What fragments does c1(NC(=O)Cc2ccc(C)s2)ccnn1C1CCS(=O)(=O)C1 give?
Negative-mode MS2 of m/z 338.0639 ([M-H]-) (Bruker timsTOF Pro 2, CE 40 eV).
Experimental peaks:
[137.0062;100%, 108.0201;31%, 82.0417;24%, 109.0121;13%, 220.0552;8%]
Ion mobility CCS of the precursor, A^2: 252.7
